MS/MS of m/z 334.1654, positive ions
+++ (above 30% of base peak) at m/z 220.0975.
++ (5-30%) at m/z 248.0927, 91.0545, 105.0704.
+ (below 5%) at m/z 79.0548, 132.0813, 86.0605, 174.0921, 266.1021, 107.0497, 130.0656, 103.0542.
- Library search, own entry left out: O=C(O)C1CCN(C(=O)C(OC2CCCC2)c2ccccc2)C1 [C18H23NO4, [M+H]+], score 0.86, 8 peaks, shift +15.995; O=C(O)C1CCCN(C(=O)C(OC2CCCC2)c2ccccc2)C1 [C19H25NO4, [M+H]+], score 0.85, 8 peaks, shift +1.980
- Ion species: [M+H]+
- Which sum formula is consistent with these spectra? C18H23NO5
- Precursor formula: C18H24NO5+
- Which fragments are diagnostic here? 91.0545 = benzyl/tropylium
- Functional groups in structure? carboxylic acid; amide; benzene ring; morpholine
- Propose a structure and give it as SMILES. O=C(O)C1CN(C(=O)C(OC2CCCC2)c2ccccc2)CCO1
- Which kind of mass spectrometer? Bruker timsTOF Pro 2
- Collision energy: stepped 20/40/60 eV
- CCS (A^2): 177.1
